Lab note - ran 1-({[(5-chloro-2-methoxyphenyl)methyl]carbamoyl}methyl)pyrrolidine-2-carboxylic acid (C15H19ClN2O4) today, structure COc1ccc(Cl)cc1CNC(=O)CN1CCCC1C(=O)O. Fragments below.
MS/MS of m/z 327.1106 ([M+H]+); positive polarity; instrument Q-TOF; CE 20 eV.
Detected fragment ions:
100.0765 6 C5H10NO+
128.0712 64 C6H10NO2+
155.0268 22 C8H8ClO+
281.1054 100 C14H18ClN2O2+
327.1109 36 C15H20ClN2O4+
Collision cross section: 180.9
